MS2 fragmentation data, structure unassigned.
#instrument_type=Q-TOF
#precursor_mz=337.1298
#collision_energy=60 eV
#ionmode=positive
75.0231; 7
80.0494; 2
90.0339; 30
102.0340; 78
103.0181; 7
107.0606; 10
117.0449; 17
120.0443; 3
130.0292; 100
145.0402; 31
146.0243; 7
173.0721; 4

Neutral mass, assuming [M+H]+: 337.1298 - 1.0073 = 336.1225 Da.
68 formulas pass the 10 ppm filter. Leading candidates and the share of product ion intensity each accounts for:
C18H16N4O3 +0.8 ppm, 100%
C11H16N10OS -1.2 ppm, 100%
C15H17FN4O4 -2.6 ppm, 100%
C13H17ClN8O +3.4 ppm, 100%
Result: C18H16N4O3 (+0.8 ppm, RDBE 13). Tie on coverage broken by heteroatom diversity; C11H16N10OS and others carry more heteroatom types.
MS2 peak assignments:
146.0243 C8H4NO2+, loss of C10H13N3O
145.0402 C8H5N2O+, loss of C10H12N2O2
130.0292 C8H4NO+, loss of C10H13N3O2
117.0449 C7H5N2+, loss of C11H12N2O3
107.0606 C6H7N2+, loss of C12H10N2O3
103.0181 C7H3O+, loss of C11H14N4O2
102.0340 C7H4N+, loss of C11H13N3O3
90.0339 C6H4N+, loss of C12H13N3O3
75.0231 C6H3+, loss of C12H14N4O3
What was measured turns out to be CCn1nc(C(=O)Nc2ccc(C(N)=O)cc2)c2ccccc2c1=O, i.e. C18H16N4O3.
